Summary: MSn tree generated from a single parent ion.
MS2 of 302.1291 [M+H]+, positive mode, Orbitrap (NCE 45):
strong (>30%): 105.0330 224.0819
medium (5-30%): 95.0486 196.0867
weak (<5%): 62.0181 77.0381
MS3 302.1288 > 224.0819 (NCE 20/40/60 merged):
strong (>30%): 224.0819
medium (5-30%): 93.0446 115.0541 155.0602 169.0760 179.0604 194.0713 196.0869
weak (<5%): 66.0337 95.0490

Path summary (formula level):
C19H16N3O+ -(C6H6)-> C13H10N3O+
- Neutral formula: C19H15N3O
- Inferred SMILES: Cc1c(C#N)c(N)c(C(=O)c2ccccc2)n1-c1ccccc1
